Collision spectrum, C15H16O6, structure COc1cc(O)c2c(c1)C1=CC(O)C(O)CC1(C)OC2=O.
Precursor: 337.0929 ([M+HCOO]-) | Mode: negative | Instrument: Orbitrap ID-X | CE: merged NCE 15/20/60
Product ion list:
44.998: 83% "CHO2-"
203.034: 4% "C11H7O4-"
248.068: 4% "C13H12O5-"
291.086: 100% "C15H15O6-"
337.091: 5%
